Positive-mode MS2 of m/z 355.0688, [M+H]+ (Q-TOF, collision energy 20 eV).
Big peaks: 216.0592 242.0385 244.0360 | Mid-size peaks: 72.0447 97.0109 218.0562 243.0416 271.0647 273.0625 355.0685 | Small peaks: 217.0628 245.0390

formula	C16H16ClFN2O2S
groups	urea, benzene ring, morpholine, thiophene, aryl fluoride, aryl chloride
smiles	O=C(NCc1cccs1)N1CCOC(c2ccc(F)c(Cl)c2)C1
